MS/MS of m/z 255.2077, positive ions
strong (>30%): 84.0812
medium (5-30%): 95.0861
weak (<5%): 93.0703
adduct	[M+H]+
neutral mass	254.1994
formula	C14H26N2O2
smiles	C(=O)(NC1CC(C)(OC)C1(C)C)C1CCCCN1
instrument	Bruker timsTOF Pro 2
collision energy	40 eV
